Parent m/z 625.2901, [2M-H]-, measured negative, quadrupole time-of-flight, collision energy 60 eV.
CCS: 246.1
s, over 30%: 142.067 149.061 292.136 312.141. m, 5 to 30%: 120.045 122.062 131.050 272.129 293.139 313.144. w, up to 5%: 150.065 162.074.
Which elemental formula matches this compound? C16H21F2NO3. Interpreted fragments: 312.141 C16H20F2NO3-, 292.136 C16H19FNO3-, 272.129 C16H18NO3-, 162.074 C7H10F2NO-, 149.061 C9H9O2-, 142.067 C7H9FNO-, 131.050 C9H7O-, 120.045 C7H6NO-. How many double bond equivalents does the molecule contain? 6. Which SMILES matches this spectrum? O=C(NC(CO)Cc1ccc(O)cc1)C1CCCC(F)(F)C1.
